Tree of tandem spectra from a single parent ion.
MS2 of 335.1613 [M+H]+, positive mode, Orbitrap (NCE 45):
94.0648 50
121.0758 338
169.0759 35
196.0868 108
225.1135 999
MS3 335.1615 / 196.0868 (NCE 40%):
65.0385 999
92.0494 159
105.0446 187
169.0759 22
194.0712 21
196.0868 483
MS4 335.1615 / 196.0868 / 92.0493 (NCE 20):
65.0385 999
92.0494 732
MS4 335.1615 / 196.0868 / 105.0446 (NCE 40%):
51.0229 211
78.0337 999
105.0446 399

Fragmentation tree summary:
C18H19N6O+, minus C6H9N3O gives C12H10N3+, minus C6H5N gives C6H5N2+
formula: C18H18N6O
smiles: c1cncc(-c2nc3c(c(NCc4nc(C5CC5)no4)n2)CCC3)c1
